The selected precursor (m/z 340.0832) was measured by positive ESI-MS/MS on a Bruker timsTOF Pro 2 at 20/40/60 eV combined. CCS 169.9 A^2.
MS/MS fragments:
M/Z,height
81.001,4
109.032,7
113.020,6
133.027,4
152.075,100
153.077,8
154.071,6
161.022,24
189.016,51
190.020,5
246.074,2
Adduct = [M+H]+
Formula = C13H16F3NO4S
Smiles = CCS(=O)(=O)CCN(C)C(=O)c1ccc(C(F)(F)F)cc1O
